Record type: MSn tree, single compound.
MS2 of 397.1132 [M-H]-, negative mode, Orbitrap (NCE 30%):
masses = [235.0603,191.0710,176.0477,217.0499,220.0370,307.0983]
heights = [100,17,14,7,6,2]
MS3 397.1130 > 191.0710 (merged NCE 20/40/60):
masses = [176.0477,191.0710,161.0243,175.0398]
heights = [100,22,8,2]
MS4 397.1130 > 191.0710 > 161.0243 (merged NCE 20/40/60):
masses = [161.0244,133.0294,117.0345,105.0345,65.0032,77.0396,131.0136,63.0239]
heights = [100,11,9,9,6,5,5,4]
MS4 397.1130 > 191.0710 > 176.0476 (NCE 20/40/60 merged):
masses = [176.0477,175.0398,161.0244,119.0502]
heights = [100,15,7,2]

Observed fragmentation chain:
C18H21O10- -(C7H10O7)-> C11H11O3- -(C2H6)-> C9H5O3-
C18H21O10- -(C7H10O7)-> C11H11O3- -(CH3)-> C10H8O3-
What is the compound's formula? C18H22O10. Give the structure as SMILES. COc1cc2occc2c(OC2OC(CO)C(O)C(O)C2O)c1CCC(=O)O.
